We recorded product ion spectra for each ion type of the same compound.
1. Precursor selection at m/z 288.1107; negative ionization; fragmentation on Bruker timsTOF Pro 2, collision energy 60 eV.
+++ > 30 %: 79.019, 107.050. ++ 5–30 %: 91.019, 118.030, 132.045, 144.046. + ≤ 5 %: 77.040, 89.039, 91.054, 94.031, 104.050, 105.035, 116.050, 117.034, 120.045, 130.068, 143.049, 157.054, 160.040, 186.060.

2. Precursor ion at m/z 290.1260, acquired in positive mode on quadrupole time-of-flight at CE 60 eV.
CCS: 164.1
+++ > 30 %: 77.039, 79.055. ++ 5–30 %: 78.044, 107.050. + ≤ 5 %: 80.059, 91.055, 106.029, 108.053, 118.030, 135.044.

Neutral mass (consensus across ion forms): 289.1180 from 288.1107 as [M-H]-, 289.1187 from 290.1260 as [M+H]+
formula	C13H15N5O3
fragments	from the [M+H]+ precursor, 107.050 C7H7O+, 79.055 C6H7+, 77.039 C6H5+
smiles	O=C(c1ccoc1C1CC1)N1CCOC(c2nnn[nH]2)C1
name	4-(2-cyclopropylfuran-3-carbonyl)-2-(1H-1,2,3,4-tetrazol-5-yl)morpholine
